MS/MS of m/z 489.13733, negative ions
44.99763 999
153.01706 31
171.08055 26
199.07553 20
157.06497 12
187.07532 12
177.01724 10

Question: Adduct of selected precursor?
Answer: [M+HCOO]-
Question: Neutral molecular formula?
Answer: C24H25FO5S
Question: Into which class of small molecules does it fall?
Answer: Organooxygen compounds / Carbohydrates and carbohydrate conjugates
Question: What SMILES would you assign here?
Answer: Cc1ccc(C2OC(CO)C(O)C(O)C2O)cc1Cc1ccc(-c2ccc(F)cc2)s1
Question: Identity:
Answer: Canagliflozin
Question: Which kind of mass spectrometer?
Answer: Orbitrap ID-X
Question: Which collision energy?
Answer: NCE 60%
